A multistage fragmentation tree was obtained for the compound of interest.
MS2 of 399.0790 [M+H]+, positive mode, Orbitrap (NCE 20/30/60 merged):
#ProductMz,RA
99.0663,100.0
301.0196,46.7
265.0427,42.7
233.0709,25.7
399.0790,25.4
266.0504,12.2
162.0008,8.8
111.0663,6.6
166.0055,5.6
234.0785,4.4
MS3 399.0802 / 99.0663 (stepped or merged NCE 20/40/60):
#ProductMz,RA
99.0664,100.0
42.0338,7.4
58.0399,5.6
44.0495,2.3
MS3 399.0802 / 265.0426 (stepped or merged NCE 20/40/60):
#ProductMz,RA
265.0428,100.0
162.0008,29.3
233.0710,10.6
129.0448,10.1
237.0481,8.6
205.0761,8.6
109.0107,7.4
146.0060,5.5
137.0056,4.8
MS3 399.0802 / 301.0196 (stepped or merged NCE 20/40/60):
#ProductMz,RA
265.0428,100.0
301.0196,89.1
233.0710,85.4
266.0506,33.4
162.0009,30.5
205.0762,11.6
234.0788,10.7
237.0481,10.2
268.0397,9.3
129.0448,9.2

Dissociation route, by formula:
C18H16ClN6OS+, minus C15H9ClN2OS gives C3H7N4+
C18H16ClN6OS+, minus C3H7ClN4 gives C15H9N2OS+
C18H16ClN6OS+, minus C3H6N4 gives C15H10ClN2OS+
- What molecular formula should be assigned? C18H15ClN6OS
- Output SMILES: Cc1nnc(SCc2nc3ccccc3c(=O)n2-c2ccccc2Cl)n1N
